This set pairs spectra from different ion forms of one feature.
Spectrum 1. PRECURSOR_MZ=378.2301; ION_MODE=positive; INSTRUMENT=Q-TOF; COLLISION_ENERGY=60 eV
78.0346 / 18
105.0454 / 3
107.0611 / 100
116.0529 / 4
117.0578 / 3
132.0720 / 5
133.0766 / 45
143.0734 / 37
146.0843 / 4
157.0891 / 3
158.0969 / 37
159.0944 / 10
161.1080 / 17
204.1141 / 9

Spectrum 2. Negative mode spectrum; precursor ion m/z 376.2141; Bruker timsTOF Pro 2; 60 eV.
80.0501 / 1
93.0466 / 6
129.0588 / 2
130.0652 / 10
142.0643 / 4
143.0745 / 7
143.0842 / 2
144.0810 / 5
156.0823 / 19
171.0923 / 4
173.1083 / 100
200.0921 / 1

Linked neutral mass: 377.2228 from 378.2301 as [M+H]+; 377.2214 from 376.2141 as [M-H]-
Predicted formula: C22H27N5O
Major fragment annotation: from the [M-H]- precursor, 173.1083 C11H13N2-; 156.0823 C11H10N-; 143.0745 C10H9N-; 130.0652 C9H8N-; 93.0466 C5H5N2-
Translate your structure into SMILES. c1cccnc1N1CCC(NC(=O)NCCc2c[nH]c3cccc(C)c23)CC1
